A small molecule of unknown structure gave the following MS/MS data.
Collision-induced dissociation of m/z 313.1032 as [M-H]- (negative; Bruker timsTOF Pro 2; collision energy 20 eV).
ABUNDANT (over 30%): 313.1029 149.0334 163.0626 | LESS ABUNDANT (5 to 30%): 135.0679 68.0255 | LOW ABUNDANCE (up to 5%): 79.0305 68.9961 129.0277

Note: [M-H]- assumed; M = 313.1032 + 1.0073 = 314.1105 Da.
formula_candidates=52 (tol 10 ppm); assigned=C12H13F3N6O; error=+0.6 ppm; rdbe=8
Subformula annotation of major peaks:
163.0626 C7H7N4O-, loss of C5H5F3N2
149.0334 C5H4F3N2-, loss of C7H8N4O
135.0679 C6H7N4-, loss of C6H5F3N2O
79.0305 C4H3N2-, loss of C8H9F3N4O
68.0255 C2H2N3-, loss of C10H10F3N3O
Here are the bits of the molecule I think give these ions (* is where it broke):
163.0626 *C(=O)NC1CCCn2ncnc21
149.0334 *c1cc(C(F)(F)F)nn1C
135.0679 *NC1CCCn2ncnc21
79.0305 *c1cc(*)n(C)n1
Formula C12H13F3N6O - structure Cn1nc(C(F)(F)F)cc1C(=O)NC1CCCn2ncnc21.
